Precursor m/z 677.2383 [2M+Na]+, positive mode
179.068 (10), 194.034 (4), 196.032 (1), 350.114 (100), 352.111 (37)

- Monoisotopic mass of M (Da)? 327.1237
- What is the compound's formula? C16H22ClNO4
- Fragmentation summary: 194.034 C8H10ClNNaO+, 179.068 C8H12NaO3+
- Top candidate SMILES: C(C)C(CC)(CC(=O)Nc1cccc(Cl)c1OCC)C(=O)O
- Instrument: Bruker timsTOF Pro 2
- CE: 20/40/60 eV combined
- CCS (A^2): 241.8
